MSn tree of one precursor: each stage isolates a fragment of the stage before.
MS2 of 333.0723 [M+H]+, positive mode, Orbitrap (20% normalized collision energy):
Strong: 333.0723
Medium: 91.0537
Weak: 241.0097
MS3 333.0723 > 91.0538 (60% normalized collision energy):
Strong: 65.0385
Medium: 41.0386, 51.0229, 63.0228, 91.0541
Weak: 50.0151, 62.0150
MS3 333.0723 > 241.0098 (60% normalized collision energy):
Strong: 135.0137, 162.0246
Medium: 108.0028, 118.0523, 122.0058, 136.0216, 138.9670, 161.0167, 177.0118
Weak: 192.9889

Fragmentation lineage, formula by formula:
C16H17N2O2S2+ -(C9H10N2O2S2)-> C7H7+
C16H17N2O2S2+ -(C7H8)-> C9H9N2O2S2+
Q: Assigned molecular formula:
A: C16H16N2O2S2
Q: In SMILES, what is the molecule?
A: N(C)(Cc1ccccc1)c1nc2c(S(C)(=O)=O)cccc2s1
